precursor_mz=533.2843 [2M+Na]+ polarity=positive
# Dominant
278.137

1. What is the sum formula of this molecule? C13H21NO4
2. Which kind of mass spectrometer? Bruker timsTOF Pro 2
3. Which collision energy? 20 eV
4. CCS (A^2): 220.9
